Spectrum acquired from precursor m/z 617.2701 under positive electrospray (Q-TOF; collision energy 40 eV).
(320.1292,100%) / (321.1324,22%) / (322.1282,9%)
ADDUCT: [2M+Na]+
NEUTRAL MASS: 297.1399
FORMULA: C15H23NO3S
FRAGMENTS: 320.1292 C15H23NNaO3S+
